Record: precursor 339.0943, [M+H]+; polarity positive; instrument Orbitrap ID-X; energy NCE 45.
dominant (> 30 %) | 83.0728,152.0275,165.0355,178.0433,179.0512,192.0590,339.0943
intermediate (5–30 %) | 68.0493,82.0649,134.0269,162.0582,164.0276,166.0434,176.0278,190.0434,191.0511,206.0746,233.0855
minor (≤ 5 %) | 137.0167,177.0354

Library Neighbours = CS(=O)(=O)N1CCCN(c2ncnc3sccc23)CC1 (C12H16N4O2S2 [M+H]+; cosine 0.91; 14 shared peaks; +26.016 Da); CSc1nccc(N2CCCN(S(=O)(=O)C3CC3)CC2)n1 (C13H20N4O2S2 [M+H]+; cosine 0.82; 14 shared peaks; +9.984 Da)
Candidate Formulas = C14H18N4O2S2 (-0.3 ppm), C14H24ClO3PS (-0.6 ppm), C9H10F4N8O2 (+2.2 ppm), C24H15Cl (+2.4 ppm); 53 CHNOPSFCl formulas within 5 ppm
Formula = C14H18N4O2S2
Fragments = 192.0590 C9H10N3S+, 179.0512 C8H9N3S+, 178.0433 C8H8N3S+, 165.0355 C7H7N3S+, 83.0728 C5H9N+
Rdbe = 8
Name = 1-(cyclopropanesulfonyl)-4-{thieno[2,3-d]pyrimidin-4-yl}-1,4-diazepane
Smiles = s1ccc2c(N3CCCN(S(=O)(=O)C4CC4)CC3)ncnc12
